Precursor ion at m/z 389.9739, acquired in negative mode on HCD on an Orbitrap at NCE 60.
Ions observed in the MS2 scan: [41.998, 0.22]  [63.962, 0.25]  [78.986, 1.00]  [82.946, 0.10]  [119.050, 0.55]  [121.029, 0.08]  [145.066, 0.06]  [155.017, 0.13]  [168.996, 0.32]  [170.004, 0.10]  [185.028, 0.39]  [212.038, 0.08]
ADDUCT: [M+Cl]-
FORMULA: C12H15Cl2NO5S
DIAGNOSTIC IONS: 41.998 = cyanate
CLASS: Benzene and substituted derivatives / Benzenesulfonyl compounds
SMILES: CS(=O)(=O)c1ccc(C(O)C(CO)NC(=O)C(Cl)Cl)cc1
NAME: thiamphenicol
